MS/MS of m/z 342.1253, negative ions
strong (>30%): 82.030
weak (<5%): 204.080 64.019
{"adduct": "[M-H]-", "neutral_mass": "343.1321", "candidate_formulas": "C21H17N3O2 (+1.5 ppm), C9H20F2N7O3P (-2.2 ppm), C15H25ClF3NS (-6.6 ppm), C12H25NO8S (+7.3 ppm), C15H22ClN3O4 (+7.8 ppm); 59 CHNOPSFCl formulas within 10 ppm", "formula": "C21H17N3O2", "fragments": "82.030 C4H4NO-", "smiles": "Cc1cc(CNC(=O)c2cc(-c3ccccc3)nc3ccccc23)no1", "instrument": "Bruker timsTOF Pro 2", "collision_energy": "40 eV", "ccs": "190.2"}
